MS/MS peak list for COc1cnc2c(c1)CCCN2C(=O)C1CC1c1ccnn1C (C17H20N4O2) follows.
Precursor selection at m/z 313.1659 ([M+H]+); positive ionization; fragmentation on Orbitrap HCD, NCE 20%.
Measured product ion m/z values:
intense [>30%]:
165.1022 [C9H13N2O+]	205.0971 [C11H13N2O2+]	313.1656 [C17H21N4O2+]
moderate [5-30%]:
109.0759 [C6H9N2+]	149.0709 [C8H9N2O+]	191.1175 [C11H15N2O+]
faint [<5%]:
295.1554 [C17H19N4O+]
